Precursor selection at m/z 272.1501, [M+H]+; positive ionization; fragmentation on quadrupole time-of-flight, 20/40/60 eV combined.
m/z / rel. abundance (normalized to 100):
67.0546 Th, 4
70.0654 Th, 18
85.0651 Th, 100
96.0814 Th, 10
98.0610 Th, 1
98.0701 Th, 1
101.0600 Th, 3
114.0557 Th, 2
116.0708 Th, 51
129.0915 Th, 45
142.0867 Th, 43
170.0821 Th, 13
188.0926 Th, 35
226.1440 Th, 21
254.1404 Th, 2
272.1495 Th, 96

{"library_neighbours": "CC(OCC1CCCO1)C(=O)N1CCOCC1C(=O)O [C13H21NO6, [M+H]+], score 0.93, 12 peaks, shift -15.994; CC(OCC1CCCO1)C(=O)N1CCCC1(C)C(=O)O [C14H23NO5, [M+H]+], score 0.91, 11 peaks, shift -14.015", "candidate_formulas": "C14H25NS2 (-0.1 ppm), C13H21NO5 (+3.1 ppm), C11H18FN5O2 (-6.0 ppm), C14H22FNOS (+8.2 ppm); 13 CHNOPSFCl formulas within 10 ppm", "formula": "C13H21NO5", "neutral_losses": "CH2O2 (formic acid (or H2O + CO)) to 226.1440", "smiles": "C1CCC(C(=O)O)N1C(=O)C(C)OCC1CCCO1"}
